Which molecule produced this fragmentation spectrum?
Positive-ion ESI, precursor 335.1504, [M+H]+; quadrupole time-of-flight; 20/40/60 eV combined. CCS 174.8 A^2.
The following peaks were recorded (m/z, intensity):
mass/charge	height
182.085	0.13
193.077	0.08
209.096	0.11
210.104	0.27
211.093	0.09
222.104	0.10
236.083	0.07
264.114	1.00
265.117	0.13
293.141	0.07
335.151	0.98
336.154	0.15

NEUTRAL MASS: 334.1430
PRECURSOR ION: C19H19N4O2+
FRAGMENTS: 293.141 C17H17N4O+, 264.114 C16H14N3O+, 236.083 C14H10N3O+, 222.104 C14H12N3+, 210.104 C13H12N3+, 193.077 C13H9N2+, 182.085 C12H10N2+
NEUTRAL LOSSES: C2H2O (ketene) to 293.141
FORMULA: C19H18N4O2
RDBE: 13
GROUPS: amide, benzene ring, imidazole
SMILES: CC(=O)N1CC(C(=O)Nc2cccc(-c3nc4ccccc4[nH]3)c2)C1
